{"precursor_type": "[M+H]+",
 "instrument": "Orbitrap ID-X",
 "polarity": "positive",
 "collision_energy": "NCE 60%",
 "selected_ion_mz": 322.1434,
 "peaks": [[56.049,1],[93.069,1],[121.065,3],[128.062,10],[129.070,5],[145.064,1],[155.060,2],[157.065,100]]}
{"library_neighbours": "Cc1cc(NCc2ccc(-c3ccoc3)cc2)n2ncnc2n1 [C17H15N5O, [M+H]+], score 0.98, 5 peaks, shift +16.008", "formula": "C20H19NO3", "fragments": "157.065 C11H9O+, 129.070 C10H9+, 128.062 C10H8+", "smiles": "CC(Oc1ccccc1)C(=O)NCc1ccc(-c2ccoc2)cc1"}
